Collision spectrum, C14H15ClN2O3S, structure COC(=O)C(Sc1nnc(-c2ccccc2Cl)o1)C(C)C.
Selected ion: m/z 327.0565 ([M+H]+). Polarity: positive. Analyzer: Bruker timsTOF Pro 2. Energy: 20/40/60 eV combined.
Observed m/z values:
235.064:999 212.989:862 179.001:425 193.053:310 327.057:287 169.983:269 111.000:251 134.006:245
Ion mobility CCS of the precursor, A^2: 171.5
